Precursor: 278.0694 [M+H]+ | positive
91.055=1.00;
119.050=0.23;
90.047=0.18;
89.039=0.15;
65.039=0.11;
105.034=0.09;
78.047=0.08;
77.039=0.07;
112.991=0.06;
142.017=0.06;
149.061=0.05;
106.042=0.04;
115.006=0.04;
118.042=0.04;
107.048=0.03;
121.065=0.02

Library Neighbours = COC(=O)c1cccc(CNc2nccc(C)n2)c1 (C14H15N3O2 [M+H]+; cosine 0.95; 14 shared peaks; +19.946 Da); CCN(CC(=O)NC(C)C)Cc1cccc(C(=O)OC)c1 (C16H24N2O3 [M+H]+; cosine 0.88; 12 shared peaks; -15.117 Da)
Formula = C13H12ClN3O2
Fragments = 119.050 C8H7O+, 91.055 C7H7+, 90.047 C7H6+
Smiles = COC(=O)c1cccc(CNc2ncc(Cl)cn2)c1
Name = methyl 3-{[(5-chloropyrimidin-2-yl)amino]methyl}benzoate
Instrument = Bruker timsTOF Pro 2
Collision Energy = 60 eV
Ccs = 162.3
